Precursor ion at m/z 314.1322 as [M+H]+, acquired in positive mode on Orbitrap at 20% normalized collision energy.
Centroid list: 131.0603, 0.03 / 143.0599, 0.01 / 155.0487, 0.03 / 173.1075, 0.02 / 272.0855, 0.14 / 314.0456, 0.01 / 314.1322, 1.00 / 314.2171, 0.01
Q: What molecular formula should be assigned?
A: C17H19N3OS
Q: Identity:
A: 5-METHYL-N-{[1-(PROPAN-2-YL)-1H-1,3-BENZODIAZOL-5-YL]METHYL}THIOPHENE-2-CARBOXAMIDE
Q: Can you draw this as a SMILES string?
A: c1(C(=O)NCc2ccc3c(c2)ncn3C(C)C)ccc(C)s1
